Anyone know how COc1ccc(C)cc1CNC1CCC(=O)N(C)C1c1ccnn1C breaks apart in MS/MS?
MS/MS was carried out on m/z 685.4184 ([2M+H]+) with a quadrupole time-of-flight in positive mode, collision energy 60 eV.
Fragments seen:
(105.070, 30) = C8H9+; (107.087, 7) = C8H11+; (135.082, 100) = C9H11O+
Collision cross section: 265.7
